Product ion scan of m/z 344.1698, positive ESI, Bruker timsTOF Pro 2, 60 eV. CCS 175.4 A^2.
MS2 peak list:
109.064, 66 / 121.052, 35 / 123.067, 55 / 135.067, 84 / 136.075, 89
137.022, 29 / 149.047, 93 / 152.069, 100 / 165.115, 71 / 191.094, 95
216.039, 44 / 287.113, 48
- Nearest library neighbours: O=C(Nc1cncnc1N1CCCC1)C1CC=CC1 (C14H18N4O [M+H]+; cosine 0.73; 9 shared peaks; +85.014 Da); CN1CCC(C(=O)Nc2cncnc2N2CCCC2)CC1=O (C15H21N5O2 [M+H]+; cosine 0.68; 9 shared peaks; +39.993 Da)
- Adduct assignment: [M+H]+
- Which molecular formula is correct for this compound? C15H20F3N5O
- PRECURSOR_FORMULA: C15H21F3N5O+
- Fragment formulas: 287.113 C12H14F3N4O+; 216.039 C8H5F3N3O+; 191.094 C9H11N4O+; 152.069 C6H9F3N+; 149.047 C6H5N4O+
- SMILES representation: CN1CC(C(=O)Nc2cncnc2N2CCCC2)C(C(F)(F)F)C1
